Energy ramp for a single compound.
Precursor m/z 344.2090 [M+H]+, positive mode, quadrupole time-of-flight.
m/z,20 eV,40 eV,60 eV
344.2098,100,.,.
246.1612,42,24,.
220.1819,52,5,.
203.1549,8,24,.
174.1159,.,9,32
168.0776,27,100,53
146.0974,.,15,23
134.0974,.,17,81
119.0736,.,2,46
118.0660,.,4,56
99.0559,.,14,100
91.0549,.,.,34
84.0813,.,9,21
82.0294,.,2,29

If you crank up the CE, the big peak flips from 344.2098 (C18H26N5O2+) to 99.0559 (C4H7N2O+).
Interpreted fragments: 246.1612 C14H20N3O+; 220.1819 C13H22N3+; 203.1549 C13H19N2+; 174.1159 C11H14N2+; 168.0776 C7H10N3O2+; 146.0974 C10H12N+; 134.0974 C9H12N+; 119.0736 C8H9N+. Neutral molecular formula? C18H25N5O2. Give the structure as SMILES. Cc1cccc(N2CCN(CCNC(=O)NCc3ccon3)CC2)c1.
